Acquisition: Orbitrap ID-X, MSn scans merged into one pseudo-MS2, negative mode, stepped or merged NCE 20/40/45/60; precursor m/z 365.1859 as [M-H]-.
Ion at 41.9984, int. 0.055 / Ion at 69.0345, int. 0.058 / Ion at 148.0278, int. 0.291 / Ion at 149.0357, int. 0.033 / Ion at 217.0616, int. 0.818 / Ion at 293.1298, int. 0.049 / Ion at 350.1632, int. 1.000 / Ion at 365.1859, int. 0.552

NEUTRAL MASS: 366.1943
FORMULA: C22H26N2O3
SMILES: COc1ccc(NC(=O)c2ccc(C(C)(C)C)cc2)cc1N1CCCC1=O
NAME: 4-tert-butyl-N-[4-methoxy-3-(2-oxopyrrolidin-1-yl)phenyl]benzamide
